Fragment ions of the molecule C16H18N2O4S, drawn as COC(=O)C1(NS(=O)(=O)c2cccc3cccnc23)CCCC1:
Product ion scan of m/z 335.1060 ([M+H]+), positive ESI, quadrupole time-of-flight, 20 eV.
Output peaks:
192.0118 72 C9H6NO2S+
209.0386 185 C9H9N2O2S+
275.0853 883 C14H15N2O2S+
335.1062 999 C16H19N2O4S+
Collision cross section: 170.5
